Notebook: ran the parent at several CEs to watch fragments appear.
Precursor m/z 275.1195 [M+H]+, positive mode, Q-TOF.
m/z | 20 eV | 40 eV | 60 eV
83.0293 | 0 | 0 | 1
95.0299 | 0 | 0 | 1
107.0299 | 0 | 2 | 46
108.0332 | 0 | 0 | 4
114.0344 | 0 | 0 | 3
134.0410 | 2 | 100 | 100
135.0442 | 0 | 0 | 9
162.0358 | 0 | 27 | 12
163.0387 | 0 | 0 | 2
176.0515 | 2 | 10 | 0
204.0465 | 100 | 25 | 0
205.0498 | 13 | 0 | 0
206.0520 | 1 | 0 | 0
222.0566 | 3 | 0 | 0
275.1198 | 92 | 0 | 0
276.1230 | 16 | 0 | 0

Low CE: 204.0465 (C11H7FNO2+) most intense. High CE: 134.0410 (C8H5FN+) most intense.
Question: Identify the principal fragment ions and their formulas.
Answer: 204.0465 C11H7FNO2+; 176.0515 C10H7FNO+; 162.0358 C9H5FNO+; 134.0410 C8H5FN+
Question: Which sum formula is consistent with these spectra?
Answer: C15H15FN2O2
Question: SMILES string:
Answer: Cc1oc(-c2ccccc2F)nc1C(=O)N1CCCC1
